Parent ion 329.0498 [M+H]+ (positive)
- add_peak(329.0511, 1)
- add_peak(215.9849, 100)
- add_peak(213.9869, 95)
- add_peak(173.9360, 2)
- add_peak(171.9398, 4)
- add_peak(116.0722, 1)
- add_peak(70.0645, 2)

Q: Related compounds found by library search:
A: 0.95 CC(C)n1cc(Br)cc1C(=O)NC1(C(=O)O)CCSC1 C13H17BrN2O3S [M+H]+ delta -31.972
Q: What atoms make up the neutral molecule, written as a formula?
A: C13H17BrN2O3
Q: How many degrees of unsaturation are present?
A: 6
Q: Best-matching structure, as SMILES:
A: C1CC(C(=O)O)N(C(=O)c2cc(Br)cn2C(C)C)C1
Q: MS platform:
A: Bruker timsTOF Pro 2
Q: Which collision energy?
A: 20 eV
Q: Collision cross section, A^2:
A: 167.4
